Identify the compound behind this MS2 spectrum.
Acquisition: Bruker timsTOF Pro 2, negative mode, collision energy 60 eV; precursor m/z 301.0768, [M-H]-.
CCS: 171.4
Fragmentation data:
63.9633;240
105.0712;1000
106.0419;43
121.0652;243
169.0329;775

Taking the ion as [M-H]-, the neutral mass is 301.0768 + 1.0073 = 302.0841 Da.
Taking C14H14N4O2S from the 51 candidates at 10 ppm (+1.1 ppm error, RDBE 10).
Formulas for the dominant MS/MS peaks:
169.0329 C8H9O2S-, loss of C6H4N4
105.0712 C8H9-, loss of C6H4N4O2S
63.9633 O2S-, loss of C14H13N4
Proposed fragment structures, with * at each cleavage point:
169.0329 *S(=O)(=O)c1ccc(CC)cc1
105.0712 *c1ccc(CC)cc1
Thus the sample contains N-(1H-1,2,3-benzotriazol-5-yl)-4-ethylbenzene-1-sulfonamide (C14H14N4O2S), drawn as CCc1ccc(S(=O)(=O)Nc2ccc3[nH]nnc3c2)cc1.
